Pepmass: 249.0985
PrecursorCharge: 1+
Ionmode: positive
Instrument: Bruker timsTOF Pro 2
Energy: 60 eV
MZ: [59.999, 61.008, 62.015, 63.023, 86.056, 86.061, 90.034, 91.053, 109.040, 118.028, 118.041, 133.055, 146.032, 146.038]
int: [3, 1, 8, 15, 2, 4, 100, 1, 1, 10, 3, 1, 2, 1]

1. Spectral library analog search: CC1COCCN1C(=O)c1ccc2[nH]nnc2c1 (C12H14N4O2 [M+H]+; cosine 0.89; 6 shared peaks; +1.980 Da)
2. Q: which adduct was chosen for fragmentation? [M+H]+
3. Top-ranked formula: C11H12N4O3
4. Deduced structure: O=C(O)CCCNC(=O)c1ccc2[nH]nnc2c1
